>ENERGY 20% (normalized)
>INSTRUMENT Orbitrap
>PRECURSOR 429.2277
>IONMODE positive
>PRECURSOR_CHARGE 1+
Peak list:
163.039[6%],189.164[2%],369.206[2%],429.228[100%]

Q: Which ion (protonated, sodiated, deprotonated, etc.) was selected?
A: [M+H-H2O]+
Q: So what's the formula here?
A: C25H34O7
Q: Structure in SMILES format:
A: CC(=O)OC1C(O)CC2(C)C(CCC(C)C23Cc2c(O)cc(CO)c(C=O)c2O3)C1(C)C
Q: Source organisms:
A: Stachybotrys chartarum
